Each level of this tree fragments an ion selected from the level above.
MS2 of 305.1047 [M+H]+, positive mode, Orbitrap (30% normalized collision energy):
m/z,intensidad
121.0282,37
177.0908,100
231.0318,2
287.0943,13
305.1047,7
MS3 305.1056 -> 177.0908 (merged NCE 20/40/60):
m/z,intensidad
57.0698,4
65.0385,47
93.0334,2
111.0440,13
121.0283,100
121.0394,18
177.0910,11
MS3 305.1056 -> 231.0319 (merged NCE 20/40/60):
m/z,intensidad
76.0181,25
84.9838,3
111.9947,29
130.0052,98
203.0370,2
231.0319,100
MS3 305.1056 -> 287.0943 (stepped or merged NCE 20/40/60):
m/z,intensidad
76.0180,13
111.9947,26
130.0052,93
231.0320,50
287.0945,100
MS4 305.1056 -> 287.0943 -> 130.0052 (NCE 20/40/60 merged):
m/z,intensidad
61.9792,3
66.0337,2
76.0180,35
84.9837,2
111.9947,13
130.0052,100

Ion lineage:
C16H18ClN2O2+ -(C5H5ClN2)-> C11H13O2+
C16H18ClN2O2+ -(C4H10O)-> C12H8ClN2O+
C16H18ClN2O2+ -(H2O)-> C16H16ClN2O+
formula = C16H17ClN2O2
smiles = c1(Cl)ccc(NC(=O)c2ccc(OCCCC)cc2)nc1
name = 4-butoxy-N-(5-chloropyridin-2-yl)benzamide
